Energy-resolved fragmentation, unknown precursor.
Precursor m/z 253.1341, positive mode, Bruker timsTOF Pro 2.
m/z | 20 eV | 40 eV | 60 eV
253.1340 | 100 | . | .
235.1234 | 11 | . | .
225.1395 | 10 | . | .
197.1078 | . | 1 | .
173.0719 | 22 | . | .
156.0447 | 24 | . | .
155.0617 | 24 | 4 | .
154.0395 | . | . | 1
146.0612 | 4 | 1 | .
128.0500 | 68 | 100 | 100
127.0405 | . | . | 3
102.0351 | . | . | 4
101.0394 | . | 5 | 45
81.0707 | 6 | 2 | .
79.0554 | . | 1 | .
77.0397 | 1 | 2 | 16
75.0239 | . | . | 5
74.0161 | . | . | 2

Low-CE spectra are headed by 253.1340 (C16H17N2O+); high-CE spectra are headed by 128.0500 (C9H6N+).
adduct	[M+H-CH3OH]+
fragments	235.1234 C16H15N2+, 173.0719 C10H9N2O+, 156.0447 C10H6NO+, 155.0617 C10H7N2+, 128.0500 C9H6N+, 77.0397 C6H5+
formula	C17H20N2O2
smiles	COC1(C(C)NC(=O)c2nccc3ccccc23)CCC1
